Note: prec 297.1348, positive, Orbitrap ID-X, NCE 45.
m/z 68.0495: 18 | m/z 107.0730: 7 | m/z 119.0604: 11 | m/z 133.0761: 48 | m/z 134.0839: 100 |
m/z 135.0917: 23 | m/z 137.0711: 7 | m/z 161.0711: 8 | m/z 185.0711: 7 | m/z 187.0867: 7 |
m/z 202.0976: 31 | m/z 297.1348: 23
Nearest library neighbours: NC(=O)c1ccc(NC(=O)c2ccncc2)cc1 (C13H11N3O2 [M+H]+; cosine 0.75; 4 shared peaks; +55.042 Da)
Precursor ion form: [M+H]+
Determine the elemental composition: C16H16N4O2
Exercise: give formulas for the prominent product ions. 202.0976 C11H12N3O+; 134.0839 C8H10N2+; 133.0761 C8H9N2+
RDBE: 11
Give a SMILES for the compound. O=C(c1cc(=O)[nH]c(C2CC2)n1)N1CCCc2ncccc21
